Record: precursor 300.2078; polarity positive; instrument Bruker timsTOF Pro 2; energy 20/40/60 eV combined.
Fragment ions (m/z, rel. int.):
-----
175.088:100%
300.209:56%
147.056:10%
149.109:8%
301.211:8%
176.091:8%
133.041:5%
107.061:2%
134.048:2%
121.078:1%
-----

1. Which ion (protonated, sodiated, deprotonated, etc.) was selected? [M+H]+
2. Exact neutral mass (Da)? 299.1998
3. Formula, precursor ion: C18H26N3O+
4. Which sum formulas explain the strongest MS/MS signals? 175.088 C10H11N2O+; 149.109 C9H13N2+; 147.056 C8H7N2O+; 133.041 C7H5N2O+
5. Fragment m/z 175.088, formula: C10H11N2O+
6. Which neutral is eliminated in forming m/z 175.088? C8H15N
7. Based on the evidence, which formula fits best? C18H25N3O
8. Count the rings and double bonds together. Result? 8
9. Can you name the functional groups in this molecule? urea, pyridine
10. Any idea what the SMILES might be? CC12CCCCC1CN2C(=O)Nc1cnc2c(c1)CCCC2
11. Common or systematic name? rac-(1R,6R)-6-methyl-N-(5,6,7,8-tetrahydroquinolin-3-yl)-7-azabicyclo[4.2.0]octane-7-carboxamide
